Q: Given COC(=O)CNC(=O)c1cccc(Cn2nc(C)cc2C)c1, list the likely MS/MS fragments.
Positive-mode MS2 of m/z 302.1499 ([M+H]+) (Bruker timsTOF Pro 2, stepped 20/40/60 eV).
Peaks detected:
	89.039,11
	90.046,8
	91.055,26
	118.042,5
	118.066,7
	119.050,38
	146.060,7
	149.060,11
	185.108,15
	206.082,37
	213.103,100
	302.150,40
Ion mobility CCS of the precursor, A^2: 176.7
